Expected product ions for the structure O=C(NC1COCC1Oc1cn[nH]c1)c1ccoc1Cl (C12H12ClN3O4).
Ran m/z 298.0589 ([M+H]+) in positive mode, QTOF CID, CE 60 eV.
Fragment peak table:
[72.985,20];[86.964,32];[100.980,6];[127.991,3];[128.975,100]
